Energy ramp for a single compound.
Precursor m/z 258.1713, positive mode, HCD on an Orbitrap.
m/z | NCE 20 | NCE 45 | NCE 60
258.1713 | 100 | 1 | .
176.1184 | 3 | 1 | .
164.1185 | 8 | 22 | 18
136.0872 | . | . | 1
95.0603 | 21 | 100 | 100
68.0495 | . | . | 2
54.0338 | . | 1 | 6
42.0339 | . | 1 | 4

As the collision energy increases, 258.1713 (C14H20N5+) gives way to 95.0603 (C5H7N2+) as the dominant ion.
Give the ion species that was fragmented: [M+H]+. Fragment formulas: 164.1185 C9H14N3+, 95.0603 C5H7N2+. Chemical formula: C14H19N5. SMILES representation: Cc1nc2c(c(NCc3cnn(C)c3)n1)CCCC2.
